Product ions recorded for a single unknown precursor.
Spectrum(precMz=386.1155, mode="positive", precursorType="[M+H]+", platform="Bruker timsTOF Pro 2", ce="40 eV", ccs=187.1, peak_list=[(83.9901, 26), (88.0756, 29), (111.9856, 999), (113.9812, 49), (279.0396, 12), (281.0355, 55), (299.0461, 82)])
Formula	C17H18F3N3O2S
Smiles	c1nc(C(=O)NCC(c2ccc(C(F)(F)F)cc2)N2CCOCC2)cs1
